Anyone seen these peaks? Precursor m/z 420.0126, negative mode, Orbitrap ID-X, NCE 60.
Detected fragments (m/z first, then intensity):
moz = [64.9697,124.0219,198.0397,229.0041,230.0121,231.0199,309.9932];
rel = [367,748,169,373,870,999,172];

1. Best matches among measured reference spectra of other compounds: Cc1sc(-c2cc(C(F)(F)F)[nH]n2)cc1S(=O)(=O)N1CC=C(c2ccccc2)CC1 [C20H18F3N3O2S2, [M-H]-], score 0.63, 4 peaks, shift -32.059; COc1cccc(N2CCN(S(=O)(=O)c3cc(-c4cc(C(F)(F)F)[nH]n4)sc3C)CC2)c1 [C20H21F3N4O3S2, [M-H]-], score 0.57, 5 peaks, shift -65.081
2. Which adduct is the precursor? [M-H]-
3. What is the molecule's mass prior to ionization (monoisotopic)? 421.0200
4. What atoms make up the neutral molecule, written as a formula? C15H14F3N3O2S3
5. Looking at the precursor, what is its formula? C15H13F3N3O2S3-
6. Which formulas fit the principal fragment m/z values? 309.9932 C9H7F3N3O2S2-, 229.0041 C9H4F3N2S-, 64.9697 HO2S-
7. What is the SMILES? Cc1sc(-c2cc(C(F)(F)F)[nH]n2)cc1S(=O)(=O)NCCc1cccs1
8. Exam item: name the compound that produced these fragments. 2-METHYL-N-[2-(THIOPHEN-2-YL)ETHYL]-5-[5-(TRIFLUOROMETHYL)-1H-PYRAZOL-3-YL]THIOPHENE-3-SULFONAMIDE
